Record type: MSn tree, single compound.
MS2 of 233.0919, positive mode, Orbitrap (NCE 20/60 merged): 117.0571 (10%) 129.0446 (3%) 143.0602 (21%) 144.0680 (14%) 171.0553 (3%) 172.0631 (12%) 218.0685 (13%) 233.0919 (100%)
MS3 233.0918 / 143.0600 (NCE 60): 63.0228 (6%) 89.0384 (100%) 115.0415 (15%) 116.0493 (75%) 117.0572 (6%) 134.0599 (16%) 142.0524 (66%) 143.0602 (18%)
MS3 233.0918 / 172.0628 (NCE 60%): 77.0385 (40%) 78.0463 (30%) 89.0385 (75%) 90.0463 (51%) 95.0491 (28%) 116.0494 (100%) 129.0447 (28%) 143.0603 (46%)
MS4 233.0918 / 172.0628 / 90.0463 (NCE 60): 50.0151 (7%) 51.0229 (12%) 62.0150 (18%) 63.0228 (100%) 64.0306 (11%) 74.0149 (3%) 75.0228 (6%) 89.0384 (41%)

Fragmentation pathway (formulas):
C12H13N2O3+, minus C3H6O3 gives C9H7N2+
C12H13N2O3+, minus C2H5O2 gives C10H8N2O+, minus C3H2N2O gives C7H6+
Adduct: [M+H]+
Formula: C12H12N2O3
Smiles: COc1ccc(C)cc1-n1cnc(C(=O)O)c1
